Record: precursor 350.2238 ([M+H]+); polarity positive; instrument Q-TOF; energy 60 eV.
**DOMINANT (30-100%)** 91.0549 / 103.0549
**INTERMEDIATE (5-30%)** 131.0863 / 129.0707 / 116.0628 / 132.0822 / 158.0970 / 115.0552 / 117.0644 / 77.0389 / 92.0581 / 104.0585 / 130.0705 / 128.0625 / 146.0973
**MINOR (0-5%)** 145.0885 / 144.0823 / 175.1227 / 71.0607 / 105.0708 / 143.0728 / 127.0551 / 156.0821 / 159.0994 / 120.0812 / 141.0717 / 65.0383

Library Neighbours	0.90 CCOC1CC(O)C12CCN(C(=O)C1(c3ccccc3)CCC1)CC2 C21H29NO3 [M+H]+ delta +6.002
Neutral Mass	349.2154
Candidate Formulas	C19H28FN3O2 (-0.1 ppm), C21H32ClNO (-2.1 ppm), C22H27N3O (+3.2 ppm), C14H28F5N3O (+3.6 ppm); 20 CHNOPSFCl formulas within 10 ppm
Formula	C22H27N3O
Name	2-[(3S,4R)-3-amino-4-phenylpyrrolidin-1-yl]-N-(1-phenylcyclobutyl)acetamide
Smiles	NC1CN(CC(=O)NC2(c3ccccc3)CCC2)CC1c1ccccc1
